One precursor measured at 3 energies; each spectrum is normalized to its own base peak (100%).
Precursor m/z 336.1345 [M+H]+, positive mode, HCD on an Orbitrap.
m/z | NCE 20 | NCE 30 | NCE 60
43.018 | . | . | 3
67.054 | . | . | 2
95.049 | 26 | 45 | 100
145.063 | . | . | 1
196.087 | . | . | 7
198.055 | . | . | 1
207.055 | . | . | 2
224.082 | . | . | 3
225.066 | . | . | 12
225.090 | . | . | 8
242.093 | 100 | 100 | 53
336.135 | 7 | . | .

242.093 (C13H12N3O2+) dominates at low energy and 95.049 (C6H7O+) at high energy.
Q: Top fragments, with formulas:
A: 242.093 C13H12N3O2+; 225.066 C13H9N2O2+; 95.049 C6H7O+
Q: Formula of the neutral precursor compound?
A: C19H17N3O3
Q: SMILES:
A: Cc1ccc(CNc2ncnc3ccc(-c4ccc(CO)o4)cc23)o1
